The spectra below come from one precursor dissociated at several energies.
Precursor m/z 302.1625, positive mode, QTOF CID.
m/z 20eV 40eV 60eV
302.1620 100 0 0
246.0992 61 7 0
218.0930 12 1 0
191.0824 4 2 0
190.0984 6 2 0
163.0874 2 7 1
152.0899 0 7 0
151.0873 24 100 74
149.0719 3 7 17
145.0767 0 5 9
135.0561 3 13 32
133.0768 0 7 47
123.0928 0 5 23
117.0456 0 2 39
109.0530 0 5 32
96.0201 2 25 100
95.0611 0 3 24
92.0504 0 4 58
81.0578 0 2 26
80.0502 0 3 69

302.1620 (C15H20N5O2+) is most intense at low collision energy but is overtaken by 96.0201 (C3H2N3O+) at high collision energy.
- Adduct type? [M+H]+
- Assign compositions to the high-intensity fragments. 246.0992 C11H12N5O2+, 151.0873 C8H11N2O+, 149.0719 C8H9N2O+, 135.0561 C7H7N2O+, 133.0768 C8H9N2+, 123.0928 C7H11N2+, 117.0456 C7H5N2+, 109.0530 C4H5N4+
- Based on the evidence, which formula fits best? C15H19N5O2
- SMILES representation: Cc1ccc2c(n1)OCCN2C(=O)c1cn(C(C)(C)C)nn1
